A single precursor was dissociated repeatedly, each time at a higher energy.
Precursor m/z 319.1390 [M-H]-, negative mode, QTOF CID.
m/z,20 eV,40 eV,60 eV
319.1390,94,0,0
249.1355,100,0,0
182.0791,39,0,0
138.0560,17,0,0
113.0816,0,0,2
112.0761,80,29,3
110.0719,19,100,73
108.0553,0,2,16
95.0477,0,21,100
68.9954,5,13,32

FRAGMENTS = 249.1355 C12H17N4O2-; 138.0560 C7H8NO2-; 112.0761 C6H10NO-; 110.0719 C5H8N3-; 108.0553 C5H6N3-; 68.9954 CF3-
FORMULA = C13H19F3N4O2
SMILES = N(C(=O)N1CCCC(O)(C(F)(F)F)CC1)c1cc(C)nn1C
